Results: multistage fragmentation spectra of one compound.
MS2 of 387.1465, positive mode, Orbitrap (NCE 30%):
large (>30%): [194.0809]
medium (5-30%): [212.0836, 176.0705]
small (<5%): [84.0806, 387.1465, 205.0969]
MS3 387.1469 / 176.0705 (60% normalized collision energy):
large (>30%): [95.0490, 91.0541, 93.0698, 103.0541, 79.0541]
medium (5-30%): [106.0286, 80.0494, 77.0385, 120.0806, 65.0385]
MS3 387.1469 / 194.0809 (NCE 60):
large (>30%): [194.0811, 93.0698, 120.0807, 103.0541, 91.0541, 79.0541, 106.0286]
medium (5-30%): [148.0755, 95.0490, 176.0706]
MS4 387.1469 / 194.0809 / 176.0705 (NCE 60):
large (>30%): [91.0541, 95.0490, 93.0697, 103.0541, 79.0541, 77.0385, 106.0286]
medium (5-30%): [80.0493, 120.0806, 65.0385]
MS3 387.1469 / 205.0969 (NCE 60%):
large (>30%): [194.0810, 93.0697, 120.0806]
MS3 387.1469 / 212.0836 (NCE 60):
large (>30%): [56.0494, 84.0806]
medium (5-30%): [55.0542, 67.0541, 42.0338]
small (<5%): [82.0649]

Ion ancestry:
C21H24ClN2O3+, minus C11H14ClNO gives C10H10NO2+
C21H24ClN2O3+, minus C10H11ClO gives C11H13N2O2+
C21H24ClN2O3+, minus C10H9NO2 gives C11H15ClNO+
Q: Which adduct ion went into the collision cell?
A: [M+H]+
Q: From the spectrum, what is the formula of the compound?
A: C21H23ClN2O3
Q: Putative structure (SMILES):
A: O=C(c1cc2c([nH]c1=O)CCCC2)N1CCCC(Oc2ccccc2Cl)C1
